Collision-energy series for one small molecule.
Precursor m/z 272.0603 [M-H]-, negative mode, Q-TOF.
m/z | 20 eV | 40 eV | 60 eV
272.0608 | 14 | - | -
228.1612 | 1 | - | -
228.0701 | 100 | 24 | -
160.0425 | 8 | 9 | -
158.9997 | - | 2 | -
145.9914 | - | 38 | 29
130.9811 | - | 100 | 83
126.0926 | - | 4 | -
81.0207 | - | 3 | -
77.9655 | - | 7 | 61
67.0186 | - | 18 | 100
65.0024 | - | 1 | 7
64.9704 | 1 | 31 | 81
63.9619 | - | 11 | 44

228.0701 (C10H14NO3S-) dominates at low energy and 67.0186 (C4H3O-) at high energy.
fragments: 228.0701 C10H14NO3S-; 145.9914 C4H4NO3S-; 130.9811 C4H3O3S-; 77.9655 NO2S-; 67.0186 C4H3O-; 64.9704 HO2S-; 63.9619 O2S-
formula: C11H15NO5S
smiles: CC1CC(C(=O)O)CN(S(=O)(=O)c2ccoc2)C1
